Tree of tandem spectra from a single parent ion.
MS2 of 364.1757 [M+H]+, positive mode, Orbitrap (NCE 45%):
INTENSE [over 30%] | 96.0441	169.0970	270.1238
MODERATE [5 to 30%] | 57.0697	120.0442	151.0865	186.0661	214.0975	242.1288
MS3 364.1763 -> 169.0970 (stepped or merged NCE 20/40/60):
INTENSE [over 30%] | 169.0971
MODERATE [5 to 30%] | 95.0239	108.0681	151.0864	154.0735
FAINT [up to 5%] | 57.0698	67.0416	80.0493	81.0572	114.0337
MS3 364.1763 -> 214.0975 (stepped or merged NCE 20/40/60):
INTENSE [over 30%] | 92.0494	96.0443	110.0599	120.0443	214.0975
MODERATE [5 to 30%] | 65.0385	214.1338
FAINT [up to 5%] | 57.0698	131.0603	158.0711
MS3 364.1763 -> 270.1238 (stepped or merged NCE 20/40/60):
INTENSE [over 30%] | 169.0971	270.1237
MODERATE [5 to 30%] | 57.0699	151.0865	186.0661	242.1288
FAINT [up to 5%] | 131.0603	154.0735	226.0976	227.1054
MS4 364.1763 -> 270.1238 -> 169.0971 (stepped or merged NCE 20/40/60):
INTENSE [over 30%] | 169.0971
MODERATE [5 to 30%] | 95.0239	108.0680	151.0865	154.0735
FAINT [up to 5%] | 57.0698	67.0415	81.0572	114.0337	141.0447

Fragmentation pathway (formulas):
C20H22N5O2+ -(C8H10N2O)-> C12H12N3O+
C20H22N5O2+ -(C5H6N2)-> C15H16N3O2+
{"formula": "C20H21N5O2", "smiles": "CC(C)(C)c1cc(C(=O)Nc2cccc(C(=O)Nc3ccncc3)c2)n[nH]1"}
